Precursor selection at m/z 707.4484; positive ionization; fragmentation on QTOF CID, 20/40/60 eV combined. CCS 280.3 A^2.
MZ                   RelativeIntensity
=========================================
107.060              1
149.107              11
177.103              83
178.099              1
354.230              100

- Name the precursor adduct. [2M+H]+
- Give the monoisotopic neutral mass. 353.2216
- Empirical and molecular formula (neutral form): C20H27N5O
- Which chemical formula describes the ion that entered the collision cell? C40H55N10O2+
- Top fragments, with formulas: 354.230 C20H28N5O+; 177.103 C10H13N2O+; 149.107 C9H13N2+
- Determine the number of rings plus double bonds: 10
- functional_groups: amide; pyridine; piperazine; pyrazole
- Deduced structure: CCCn1ncc(C(=O)N2CCN(c3cc(C)ccn3)CC2)c1C1CC1
